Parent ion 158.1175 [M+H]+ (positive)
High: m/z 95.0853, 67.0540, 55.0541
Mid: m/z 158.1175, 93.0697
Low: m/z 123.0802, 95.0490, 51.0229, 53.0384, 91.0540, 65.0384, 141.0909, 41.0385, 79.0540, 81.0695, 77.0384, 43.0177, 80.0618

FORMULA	C8H15NO2
FRAGMENTS	95.0853 C7H11+, 67.0540 C5H7+, 55.0541 C4H7+
SMILES	NCC1CCC(C(=O)O)CC1
NAME	tranexamic acid
INSTRUMENT	Orbitrap ID-X, MSn scans merged into one pseudo-MS2
COLLISION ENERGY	stepped or merged NCE 20/30/40/60
